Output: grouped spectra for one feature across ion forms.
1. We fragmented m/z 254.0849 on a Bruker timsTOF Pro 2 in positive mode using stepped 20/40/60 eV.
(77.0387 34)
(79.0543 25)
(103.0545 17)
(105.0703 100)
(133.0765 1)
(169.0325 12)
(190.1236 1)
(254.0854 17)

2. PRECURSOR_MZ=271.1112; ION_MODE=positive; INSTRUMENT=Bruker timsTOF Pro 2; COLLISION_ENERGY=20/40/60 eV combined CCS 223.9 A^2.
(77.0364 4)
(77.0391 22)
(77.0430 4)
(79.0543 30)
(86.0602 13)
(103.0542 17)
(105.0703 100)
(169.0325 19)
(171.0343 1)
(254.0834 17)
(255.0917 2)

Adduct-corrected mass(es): 270.1042 from 254.0849 as [M+H-NH3]+; 270.1039 from 271.1112 as [M+H]+.
Anyone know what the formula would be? C12H18N2O3S
Fragment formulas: from the [M+H-NH3]+ precursor, 169.0325 C8H9O2S+; 105.0703 C8H9+; 103.0545 C8H7+; 77.0387 C6H5+
Best-matching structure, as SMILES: c1(C)ccc(C)c(S(=O)(=O)NCCCC(N)=O)c1
Best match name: 4-(2,5-dimethylbenzenesulfonamido)butanamide
